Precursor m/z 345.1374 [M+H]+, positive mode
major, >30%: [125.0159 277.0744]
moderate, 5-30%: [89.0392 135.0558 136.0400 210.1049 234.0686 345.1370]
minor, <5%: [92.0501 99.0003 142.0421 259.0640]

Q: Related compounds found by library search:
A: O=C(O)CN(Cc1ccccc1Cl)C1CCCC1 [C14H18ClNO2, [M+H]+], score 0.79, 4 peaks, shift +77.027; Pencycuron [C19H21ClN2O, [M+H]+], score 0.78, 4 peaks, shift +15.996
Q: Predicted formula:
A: C19H21ClN2O2
Q: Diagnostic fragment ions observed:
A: 125.0159 = chlorobenzyl
Q: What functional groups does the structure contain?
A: amide, benzene ring, pyridine, aryl chloride
Q: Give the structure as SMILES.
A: Cc1cc(=O)c(C(=O)N(Cc2ccccc2Cl)C2CCCC2)c[nH]1
Q: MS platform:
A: Bruker timsTOF Pro 2
Q: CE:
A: stepped 20/40/60 eV
Q: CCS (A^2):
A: 180.9
